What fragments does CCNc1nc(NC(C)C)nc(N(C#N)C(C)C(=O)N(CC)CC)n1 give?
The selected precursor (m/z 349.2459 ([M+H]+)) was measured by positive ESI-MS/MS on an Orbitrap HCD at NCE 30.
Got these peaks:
72.0805/16[C4H10N+] 110.0964/6[C7H12N+] 180.1240/5[C8H14N5+] 197.1508/10[C8H17N6+] 222.1461/24[C9H16N7+] 248.1618/27[C11H18N7+] 276.1567/100[C12H18N7O+] 306.2404/7[C15H28N7+]
